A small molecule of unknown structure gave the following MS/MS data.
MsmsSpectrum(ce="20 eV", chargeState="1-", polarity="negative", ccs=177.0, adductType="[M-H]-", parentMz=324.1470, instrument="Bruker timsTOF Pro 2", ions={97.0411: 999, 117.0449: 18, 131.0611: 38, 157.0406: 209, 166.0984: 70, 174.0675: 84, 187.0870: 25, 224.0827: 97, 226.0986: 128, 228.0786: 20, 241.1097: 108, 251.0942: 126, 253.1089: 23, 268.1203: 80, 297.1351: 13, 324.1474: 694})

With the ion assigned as [M-H]-, the free molecule has mass 324.1470 + 1.0073 = 325.1543.
30 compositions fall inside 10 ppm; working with C17H19N5O2 (+1.2 ppm; RDBE 11).
Going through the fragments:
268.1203 C14H14N5O-, loss of C3H4O
226.0986 C13H12N3O-, loss of C4H6N2O
174.0675 C9H8N3O-, loss of C8H10N2O
157.0406 C9H5N2O-, loss of C8H13N3O
97.0411 C4H5N2O-, loss of C13H13N3O
Fragment-to-structure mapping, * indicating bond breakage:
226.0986 *C1CCCN1C(=O)Cc1n[nH]c2ccccc12
174.0675 *N(*)C(=O)Cc1n[nH]c2ccccc12
157.0406 *C(=O)Cc1n[nH]c2ccccc12
97.0411 *c1noc(CC)n1
Everything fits CCc1nc(C2CCCN2C(=O)Cc2n[nH]c3ccccc23)no1, a C17H19N5O2 molecule.
